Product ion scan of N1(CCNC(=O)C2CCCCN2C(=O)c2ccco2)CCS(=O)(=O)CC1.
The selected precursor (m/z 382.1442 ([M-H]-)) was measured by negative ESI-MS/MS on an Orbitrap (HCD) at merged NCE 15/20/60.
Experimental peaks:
M/Z:
314.118 78.985 63.962 382.146 153.066 177.033 67.018 41.998
intensity:
100 37 19 14 13 8 7 7
